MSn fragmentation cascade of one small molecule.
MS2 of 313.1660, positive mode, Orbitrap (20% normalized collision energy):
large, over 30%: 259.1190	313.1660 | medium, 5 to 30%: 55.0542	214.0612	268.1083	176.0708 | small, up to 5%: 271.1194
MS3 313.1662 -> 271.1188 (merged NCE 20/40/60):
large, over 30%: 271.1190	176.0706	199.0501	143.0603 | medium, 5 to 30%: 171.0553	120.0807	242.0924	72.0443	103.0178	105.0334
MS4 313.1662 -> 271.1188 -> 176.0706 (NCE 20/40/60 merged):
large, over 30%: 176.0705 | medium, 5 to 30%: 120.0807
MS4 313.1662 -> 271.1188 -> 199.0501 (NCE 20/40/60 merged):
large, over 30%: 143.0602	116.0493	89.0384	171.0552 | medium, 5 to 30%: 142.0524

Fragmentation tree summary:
C17H21N4O2+ -(C3H6)-> C14H15N4O2+ -(C4H5N3)-> C10H10NO2+
C17H21N4O2+ -(C3H6)-> C14H15N4O2+ -(C3H8N2)-> C11H7N2O2+
How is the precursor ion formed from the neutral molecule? [M+H]+
Q: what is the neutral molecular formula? C17H20N4O2
Structure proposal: CN(C)C(=O)c1ccc(C(=O)Nc2cnn(CC3CC3)c2)cc1
